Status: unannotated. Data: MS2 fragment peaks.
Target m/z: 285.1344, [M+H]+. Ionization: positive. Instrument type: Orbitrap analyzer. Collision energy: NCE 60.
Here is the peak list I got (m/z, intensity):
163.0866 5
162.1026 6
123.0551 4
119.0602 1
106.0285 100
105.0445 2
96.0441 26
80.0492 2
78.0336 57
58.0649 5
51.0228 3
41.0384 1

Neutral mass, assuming [M+H]+: 285.1344 - 1.0073 = 284.1271 Da.
Within 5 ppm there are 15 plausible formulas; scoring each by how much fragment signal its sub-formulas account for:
C15H16N4O2 -0.7 ppm, 100%
C10H17ClN8 +2.3 ppm, 88%
C9H22Cl2N6 -4.1 ppm, 54%
C8H13FN10O +4.7 ppm, 100%
C12H17FN4O3 -4.7 ppm, 100%
Result: C15H16N4O2 (-0.7 ppm, RDBE 10). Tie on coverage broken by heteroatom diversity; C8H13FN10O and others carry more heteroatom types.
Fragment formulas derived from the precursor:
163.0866 C9H11N2O+, loss of C6H6N2O
162.1026 C9H12N3+, loss of C6H5NO2
123.0551 C6H7N2O+, loss of C9H10N2O
106.0285 C6H4NO+, loss of C9H13N3O
78.0336 C5H4N+, loss of C10H13N3O2
58.0649 C3H8N+, loss of C12H9N3O2
The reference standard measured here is Nicaraven, C15H16N4O2, CC(CNC(=O)c1cccnc1)NC(=O)c1cccnc1.
